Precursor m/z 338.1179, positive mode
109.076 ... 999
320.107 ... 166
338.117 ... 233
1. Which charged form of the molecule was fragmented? [M+H]+
2. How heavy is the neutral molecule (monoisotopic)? 337.1096
3. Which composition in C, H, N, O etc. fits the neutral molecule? C15H19N3O4S
4. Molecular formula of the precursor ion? C15H20N3O4S+
5. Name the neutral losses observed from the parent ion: H2O (water) to 320.107
6. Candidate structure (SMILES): CCc1cc(CNS(=O)(=O)c2cc(C(=O)O)cc(C)c2C)[nH]n1
7. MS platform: Bruker timsTOF Pro 2
8. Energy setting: 20 eV
